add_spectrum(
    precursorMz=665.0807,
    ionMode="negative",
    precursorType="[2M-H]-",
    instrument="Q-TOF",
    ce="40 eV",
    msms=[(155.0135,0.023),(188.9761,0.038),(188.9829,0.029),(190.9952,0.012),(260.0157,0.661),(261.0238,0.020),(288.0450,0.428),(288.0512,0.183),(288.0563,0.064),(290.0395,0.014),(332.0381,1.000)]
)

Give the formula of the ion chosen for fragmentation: C26H31Cl2N2O10S2-
Can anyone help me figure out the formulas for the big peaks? 260.0157 C10H11ClNO3S-
Top-ranked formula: C13H16ClNO5S
What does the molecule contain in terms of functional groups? carboxylic acid, alcohol, sulfonamide, benzene ring, pyrrolidine, aryl chloride
Name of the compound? rac-3-chloro-5-{[(2R,3R)-3-hydroxy-2-methylpyrrolidin-1-yl]sulfonyl}-2-methylbenzoic acid
Connectivity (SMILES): OC(=O)c1cc(S(=O)(=O)N2CCC(O)C2C)cc(Cl)c1C
